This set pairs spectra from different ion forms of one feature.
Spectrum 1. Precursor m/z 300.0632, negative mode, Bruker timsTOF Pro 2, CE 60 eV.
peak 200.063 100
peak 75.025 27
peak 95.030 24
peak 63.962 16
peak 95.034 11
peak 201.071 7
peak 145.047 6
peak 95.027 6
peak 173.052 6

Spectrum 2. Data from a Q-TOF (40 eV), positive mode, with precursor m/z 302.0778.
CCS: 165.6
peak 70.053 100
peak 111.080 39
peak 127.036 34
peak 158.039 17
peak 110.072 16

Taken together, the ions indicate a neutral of 301.0705 from 300.0632 as [M-H]-; 301.0705 from 302.0778 as [M+H]+.
Formula: C12H13F2N3O2S
Fragments: from the [M-H]- precursor, 95.030 C6H4F-; 63.962 O2S-
Smiles: Cc1n[nH]c(C)c1NS(=O)(=O)Cc1c(F)cccc1F
Name: 1-(2,6-difluorophenyl)-N-(3,5-dimethyl-1H-pyrazol-4-yl)methanesulfonamide
